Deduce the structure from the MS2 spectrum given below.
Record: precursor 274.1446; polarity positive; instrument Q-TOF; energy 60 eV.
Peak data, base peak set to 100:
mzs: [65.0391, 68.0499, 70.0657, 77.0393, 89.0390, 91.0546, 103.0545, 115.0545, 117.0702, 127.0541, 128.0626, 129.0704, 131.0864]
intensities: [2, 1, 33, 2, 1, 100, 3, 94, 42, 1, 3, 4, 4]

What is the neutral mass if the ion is [M+H]+? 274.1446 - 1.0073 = 273.1373 Da.
Of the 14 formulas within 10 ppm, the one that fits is C16H19NO3 (+3.0 ppm, RDBE 8).
Interpreting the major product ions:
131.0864 C10H11+, loss of C6H9NO3
129.0704 C10H9+, loss of C6H11NO3
117.0702 C9H9+, loss of C7H11NO3
115.0545 C9H7+, loss of C7H13NO3
103.0545 C8H7+, loss of C8H13NO3
91.0546 C7H7+, loss of C9H13NO3; benzyl/tropylium
70.0657 C4H8N+, loss of C12H12O3; pyrrolinium (proline/pyrrolidine immonium)
Observed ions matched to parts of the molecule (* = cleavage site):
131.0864 *CC(C=C)c1ccccc1
129.0704 *CC(C=C)c1ccccc1
117.0702 *C(C=C)c1ccccc1
115.0545 *C(C=C)c1ccccc1
Formula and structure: C16H19NO3; C=CC(CC(=O)N1CCCC1C(=O)O)c1ccccc1
